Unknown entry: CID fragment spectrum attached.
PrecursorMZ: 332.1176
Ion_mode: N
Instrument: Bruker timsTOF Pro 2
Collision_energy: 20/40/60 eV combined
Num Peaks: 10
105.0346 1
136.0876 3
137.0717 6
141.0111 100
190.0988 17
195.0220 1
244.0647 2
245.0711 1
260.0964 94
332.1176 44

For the [M-H]- case the neutral comes to 332.1176 + 1.0073 = 333.1249 Da.
Mass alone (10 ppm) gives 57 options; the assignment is C17H20ClN3O2, error +1.4 ppm, RDBE 9.
Main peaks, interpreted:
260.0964 C14H15ClN3-, loss of C3H4O2
190.0988 C10H12N3O-, loss of C7H7ClO
141.0111 C7H6ClO-, loss of C10H13N3O
Annotation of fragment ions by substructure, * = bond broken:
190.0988 *C(C)C(=O)Nc1c2c(nn1C)CCC2
141.0111 *Oc1ccc(Cl)c(C)c1
Correct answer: Cc1cc(OC(C)C(=O)Nc2c3c(nn2C)CCC3)ccc1Cl with formula C17H20ClN3O2
Be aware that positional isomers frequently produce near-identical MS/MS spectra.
